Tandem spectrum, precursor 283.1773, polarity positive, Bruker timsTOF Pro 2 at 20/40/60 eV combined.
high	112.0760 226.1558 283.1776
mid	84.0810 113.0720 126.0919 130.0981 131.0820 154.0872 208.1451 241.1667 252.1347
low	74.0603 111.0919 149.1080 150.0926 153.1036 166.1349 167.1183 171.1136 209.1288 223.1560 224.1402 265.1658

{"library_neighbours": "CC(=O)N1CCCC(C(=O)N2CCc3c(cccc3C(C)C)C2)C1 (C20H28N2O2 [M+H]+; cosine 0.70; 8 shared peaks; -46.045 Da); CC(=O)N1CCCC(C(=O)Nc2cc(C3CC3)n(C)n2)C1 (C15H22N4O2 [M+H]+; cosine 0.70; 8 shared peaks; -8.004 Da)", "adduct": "[M+H]+", "formula": "C13H22N4O3", "fragments": "252.1347 C12H18N3O3+; 241.1667 C11H21N4O2+; 226.1558 C11H20N3O2+; 208.1451 C11H18N3O+; 154.0872 C8H12NO2+; 113.0720 C5H9N2O+; 112.0760 C6H10NO+; 84.0810 C5H10N+", "smiles": "CNC(=O)NC1CN(C(=O)C2CCCN(C(C)=O)C2)C1"}
